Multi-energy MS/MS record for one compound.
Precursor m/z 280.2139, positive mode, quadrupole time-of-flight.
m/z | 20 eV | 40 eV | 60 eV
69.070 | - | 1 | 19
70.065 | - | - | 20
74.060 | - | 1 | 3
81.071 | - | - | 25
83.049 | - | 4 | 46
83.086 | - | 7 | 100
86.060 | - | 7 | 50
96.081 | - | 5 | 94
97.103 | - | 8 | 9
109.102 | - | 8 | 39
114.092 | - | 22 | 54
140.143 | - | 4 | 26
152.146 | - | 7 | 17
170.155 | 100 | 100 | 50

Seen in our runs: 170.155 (C10H20NO+) tops the low-energy scan, 83.086 (C6H11+) tops the high-energy scan.
ADDUCT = [M+H]+
FORMULA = C14H25N5O
SMILES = CC(C)(C)C1CCN(Cc2nnnn2C2CC2)CC1O
